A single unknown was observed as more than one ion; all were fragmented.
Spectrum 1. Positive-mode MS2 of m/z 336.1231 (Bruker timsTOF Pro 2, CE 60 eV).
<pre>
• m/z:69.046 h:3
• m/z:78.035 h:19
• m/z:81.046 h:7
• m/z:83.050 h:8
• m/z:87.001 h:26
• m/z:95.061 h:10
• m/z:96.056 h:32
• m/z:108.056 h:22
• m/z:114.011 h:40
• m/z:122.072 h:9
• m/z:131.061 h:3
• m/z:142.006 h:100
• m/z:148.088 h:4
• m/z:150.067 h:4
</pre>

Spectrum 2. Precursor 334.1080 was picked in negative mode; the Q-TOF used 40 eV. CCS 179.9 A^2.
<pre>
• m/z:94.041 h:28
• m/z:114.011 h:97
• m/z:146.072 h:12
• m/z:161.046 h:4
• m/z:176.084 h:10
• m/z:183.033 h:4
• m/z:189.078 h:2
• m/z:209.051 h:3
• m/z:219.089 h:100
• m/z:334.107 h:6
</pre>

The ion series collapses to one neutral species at 335.1158 from 336.1231 as [M+H]+; 335.1153 from 334.1080 as [M-H]-.
1. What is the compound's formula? C15H18ClN5O2
2. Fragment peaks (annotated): from the [M+H]+ precursor, 142.006 C6H5ClNO+; 114.011 C5H5ClN+; 108.056 C5H6N3+; 96.056 C4H6N3+; 78.035 C5H4N+
3. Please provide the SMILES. Cn1cc(Cl)cc1C(=O)NC1CCOCC1Nc1ccncn1
